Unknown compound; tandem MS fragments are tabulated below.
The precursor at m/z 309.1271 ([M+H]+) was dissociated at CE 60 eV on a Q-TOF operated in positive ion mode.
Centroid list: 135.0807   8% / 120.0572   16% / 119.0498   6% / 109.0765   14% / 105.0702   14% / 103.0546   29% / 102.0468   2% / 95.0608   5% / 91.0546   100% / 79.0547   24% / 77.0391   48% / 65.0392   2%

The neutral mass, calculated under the [M+H]+ assumption, is 309.1271 - 1.0073 = 308.1198 Da.
43 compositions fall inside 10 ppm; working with C15H20N2O3S (+1.2 ppm; RDBE 7).
MS2 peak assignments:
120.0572 C8H8O+, loss of C7H13N2O2S
105.0702 C8H9+, loss of C7H12N2O3S
103.0546 C8H7+, loss of C7H14N2O3S
91.0546 C7H7+, loss of C8H14N2O3S
77.0391 C6H5+, loss of C9H16N2O3S; phenyl
Structure: CCc1nc(C)cn1S(=O)(=O)c1cc(OC)c(C)cc1C (C15H20N2O3S).
